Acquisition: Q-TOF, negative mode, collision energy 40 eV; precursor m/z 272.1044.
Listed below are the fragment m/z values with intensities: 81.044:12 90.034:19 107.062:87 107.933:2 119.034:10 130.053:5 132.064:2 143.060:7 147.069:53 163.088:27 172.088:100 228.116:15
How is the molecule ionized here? [M-H]-. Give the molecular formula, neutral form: C14H15N3O3. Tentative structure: CCC(=O)Nc1cccc(-n2ncc(C(=O)O)c2C)c1. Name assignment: 5-methyl-1-(3-propanamidophenyl)-1H-pyrazole-4-carboxylic acid.
